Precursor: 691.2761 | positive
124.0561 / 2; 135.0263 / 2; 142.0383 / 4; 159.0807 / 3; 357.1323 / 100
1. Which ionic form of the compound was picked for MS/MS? [2M+Na]+
2. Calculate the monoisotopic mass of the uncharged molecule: 334.1430
3. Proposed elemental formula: C19H18N4O2
4. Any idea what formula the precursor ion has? C38H36N8NaO4+
5. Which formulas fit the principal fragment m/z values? 357.1323 C19H18N4NaO2+, 159.0807 C11H11O+, 142.0383 C6H5N3Na+
6. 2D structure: O=C(NCc1nc(-c2ccccn2)no1)c1ccc2c(c1)CCCC2
7. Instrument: Bruker timsTOF Pro 2
8. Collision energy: 60 eV
9. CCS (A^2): 252.0
